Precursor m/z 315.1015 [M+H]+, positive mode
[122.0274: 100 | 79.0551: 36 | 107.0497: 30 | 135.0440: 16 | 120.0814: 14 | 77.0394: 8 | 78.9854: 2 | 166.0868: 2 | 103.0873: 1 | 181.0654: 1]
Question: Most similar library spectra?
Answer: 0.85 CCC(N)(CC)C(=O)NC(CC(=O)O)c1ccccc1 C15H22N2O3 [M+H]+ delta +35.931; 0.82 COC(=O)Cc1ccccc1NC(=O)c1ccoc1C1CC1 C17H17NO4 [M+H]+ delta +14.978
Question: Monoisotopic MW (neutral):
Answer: 314.0936
Question: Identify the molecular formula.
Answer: C13H18N2O5S
Question: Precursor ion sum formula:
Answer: C13H19N2O5S+
Question: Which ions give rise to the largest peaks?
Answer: 122.0274 C3H8NO2S+; 107.0497 C7H7O+; 79.0551 C6H7+
Question: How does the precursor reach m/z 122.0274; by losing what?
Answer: C10H11NO3
Question: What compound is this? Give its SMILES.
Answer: CS(=O)(=O)N(C)CC(=O)N(C)C(C(=O)O)c1ccccc1
Question: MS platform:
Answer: Bruker timsTOF Pro 2
Question: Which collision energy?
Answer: 40 eV
Question: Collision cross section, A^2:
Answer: 167.6
